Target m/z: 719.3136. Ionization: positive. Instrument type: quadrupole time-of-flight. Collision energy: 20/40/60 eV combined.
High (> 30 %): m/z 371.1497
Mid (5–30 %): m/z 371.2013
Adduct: [2M+Na]+
Formula: C19H25ClN2O2
